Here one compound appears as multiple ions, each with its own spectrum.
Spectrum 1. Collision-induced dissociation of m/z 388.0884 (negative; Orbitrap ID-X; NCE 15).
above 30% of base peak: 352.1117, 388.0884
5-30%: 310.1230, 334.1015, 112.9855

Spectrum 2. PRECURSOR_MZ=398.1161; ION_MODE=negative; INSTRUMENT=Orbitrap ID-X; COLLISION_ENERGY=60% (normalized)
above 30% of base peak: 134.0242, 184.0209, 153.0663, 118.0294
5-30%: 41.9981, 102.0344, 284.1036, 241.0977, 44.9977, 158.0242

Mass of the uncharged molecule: 353.1190 from 388.0884 as [M+Cl]-, 353.1179 from 398.1161 as [M+HCOO]-.
Formula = C16H17F2N3O4
Fragments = from the [M+Cl]- precursor, 352.1117 C16H16F2N3O4-, 334.1015 C16H14F2N3O3-
Smiles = NC(=O)C1(NC(=O)CN2C(=O)C(F)(F)Oc3ccccc32)CCCC1
